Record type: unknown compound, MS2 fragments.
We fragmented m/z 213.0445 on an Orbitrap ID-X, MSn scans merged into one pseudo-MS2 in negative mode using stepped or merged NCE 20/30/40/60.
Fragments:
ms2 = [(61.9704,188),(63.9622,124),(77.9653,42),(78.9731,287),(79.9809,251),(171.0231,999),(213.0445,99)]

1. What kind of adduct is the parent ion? [M-H]-
2. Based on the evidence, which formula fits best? C7H10N4O2S
3. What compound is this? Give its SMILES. NC(N)=NS(=O)(=O)c1ccc(N)cc1
4. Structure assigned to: sulfaguanidine
